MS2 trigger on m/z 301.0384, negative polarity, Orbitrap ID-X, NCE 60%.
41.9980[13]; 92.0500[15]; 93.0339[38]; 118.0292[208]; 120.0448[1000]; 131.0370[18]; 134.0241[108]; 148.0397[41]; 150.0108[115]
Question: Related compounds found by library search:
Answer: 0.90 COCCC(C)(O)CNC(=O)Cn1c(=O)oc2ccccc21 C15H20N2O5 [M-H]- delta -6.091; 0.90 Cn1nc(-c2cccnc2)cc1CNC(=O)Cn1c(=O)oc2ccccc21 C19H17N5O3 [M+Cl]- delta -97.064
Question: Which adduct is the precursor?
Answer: [M-H]-
Question: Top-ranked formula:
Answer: C15H11ClN2O3
Question: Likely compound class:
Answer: Benzoxazoles
Question: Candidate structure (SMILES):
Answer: o1c(=O)n(CC(=O)Nc2ccc(Cl)cc2)c2ccccc12
